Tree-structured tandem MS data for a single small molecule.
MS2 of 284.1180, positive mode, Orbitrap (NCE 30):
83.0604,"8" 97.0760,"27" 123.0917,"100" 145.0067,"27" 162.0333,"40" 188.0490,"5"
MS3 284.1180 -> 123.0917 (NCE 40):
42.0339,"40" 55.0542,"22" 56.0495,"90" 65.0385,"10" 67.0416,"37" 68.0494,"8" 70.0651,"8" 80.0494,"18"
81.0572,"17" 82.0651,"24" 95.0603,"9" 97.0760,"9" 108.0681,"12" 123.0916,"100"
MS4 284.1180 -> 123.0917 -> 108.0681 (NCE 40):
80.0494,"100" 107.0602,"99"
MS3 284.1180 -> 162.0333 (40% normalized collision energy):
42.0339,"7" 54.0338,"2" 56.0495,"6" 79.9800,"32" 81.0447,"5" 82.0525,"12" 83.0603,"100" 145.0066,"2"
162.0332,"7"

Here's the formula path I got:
C11H18N5O2S+ -(C4H7N3O2S)-> C7H11N2+ -(CH3)-> C6H8N2+
C11H18N5O2S+ -(C7H10N2)-> C4H8N3O2S+
What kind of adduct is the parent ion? [M+H]+. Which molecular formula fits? C11H17N5O2S. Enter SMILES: Cc1c(C(C)NS(=O)(=O)c2cnn(C)c2)cnn1C.
